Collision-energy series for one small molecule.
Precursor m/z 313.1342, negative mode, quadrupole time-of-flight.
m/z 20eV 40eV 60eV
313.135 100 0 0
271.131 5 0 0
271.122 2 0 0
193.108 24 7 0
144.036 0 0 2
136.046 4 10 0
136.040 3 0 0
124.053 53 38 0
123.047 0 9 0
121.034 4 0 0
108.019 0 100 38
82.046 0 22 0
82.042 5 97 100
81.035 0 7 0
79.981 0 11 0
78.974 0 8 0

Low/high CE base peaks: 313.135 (C13H21N4O3S-) / 82.042 (C3H4N3-).
1. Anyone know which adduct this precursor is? [M-H]-
2. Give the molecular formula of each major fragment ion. 193.108 C9H13N4O-, 124.053 C5H6N3O-, 108.019 C4H2N3O-, 82.042 C3H4N3-, 79.981 H2NO2S-
3. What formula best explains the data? C13H22N4O3S
4. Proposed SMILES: C1C(n2ccc(NC(C)=O)n2)CCN1S(=O)(=O)CCCC
5. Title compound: N-{1-[1-(butane-1-sulfonyl)pyrrolidin-3-yl]-1H-pyrazol-3-yl}acetamide
